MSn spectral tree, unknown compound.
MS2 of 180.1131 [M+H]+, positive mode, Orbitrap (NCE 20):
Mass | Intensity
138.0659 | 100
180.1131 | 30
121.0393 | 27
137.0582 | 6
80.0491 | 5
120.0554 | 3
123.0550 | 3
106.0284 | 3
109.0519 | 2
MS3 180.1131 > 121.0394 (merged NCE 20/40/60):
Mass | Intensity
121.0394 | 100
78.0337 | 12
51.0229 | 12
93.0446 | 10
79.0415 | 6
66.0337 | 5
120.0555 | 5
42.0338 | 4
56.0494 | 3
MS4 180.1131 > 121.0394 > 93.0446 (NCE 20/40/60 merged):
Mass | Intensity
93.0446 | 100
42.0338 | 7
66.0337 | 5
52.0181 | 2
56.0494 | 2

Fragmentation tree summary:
C9H14N3O+ -(C3H9N)-> C6H5N2O+ -(CO)-> C5H5N2+
Formula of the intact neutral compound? C9H13N3O. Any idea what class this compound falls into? Pyridines and derivatives / Pyridinecarboxylic acids and derivatives. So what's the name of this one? iproniazid. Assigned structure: CC(C)NNC(=O)c1ccncc1.
